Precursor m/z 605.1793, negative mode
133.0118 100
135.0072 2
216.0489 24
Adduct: [2M-H]-
Formula: C16H17NO3S
Fragments: 216.0489 C12H10NOS-, 133.0118 C8H5S-
Groups: carboxylic acid; amide; benzene ring; thiophene
Smiles: CC(CN(C(=O)c1cc2ccccc2s1)C1CC1)C(=O)O
Instrument: Bruker timsTOF Pro 2
Collision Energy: 60 eV
Ccs: 232.4
